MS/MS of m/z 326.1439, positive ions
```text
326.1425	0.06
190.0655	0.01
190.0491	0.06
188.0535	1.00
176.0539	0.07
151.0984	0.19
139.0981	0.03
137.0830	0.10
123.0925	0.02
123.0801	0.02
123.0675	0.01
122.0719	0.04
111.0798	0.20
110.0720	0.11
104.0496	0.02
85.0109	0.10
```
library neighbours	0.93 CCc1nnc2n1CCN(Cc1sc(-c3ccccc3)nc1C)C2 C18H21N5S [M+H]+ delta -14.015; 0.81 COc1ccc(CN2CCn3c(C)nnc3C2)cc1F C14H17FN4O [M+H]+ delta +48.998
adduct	[M+H]+
formula	C17H19N5S
fragments	188.0535 C11H10NS+, 151.0984 C7H11N4+, 111.0798 C5H9N3+
smiles	Cc1nc(-c2ccccc2)sc1CN1CCn2c(C)nnc2C1
instrument	Bruker timsTOF Pro 2
collision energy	40 eV
ccs	181.7
